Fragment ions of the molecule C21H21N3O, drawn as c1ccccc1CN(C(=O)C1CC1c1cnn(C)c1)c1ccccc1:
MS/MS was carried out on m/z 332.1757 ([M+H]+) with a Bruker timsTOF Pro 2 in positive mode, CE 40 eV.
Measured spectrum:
High, 30-100% | 91.0550 [C7H7+]
Mid, 5-30% | 121.0767 [C7H9N2+]; 94.0659 [C6H8N+]; 149.0716 [C8H9N2O+]
Low, 0-5% | 107.0610 [C6H7N2+]; 80.0502 [C5H6N+]; 106.0660 [C7H8N+]; 148.0635 [C8H8N2O+]
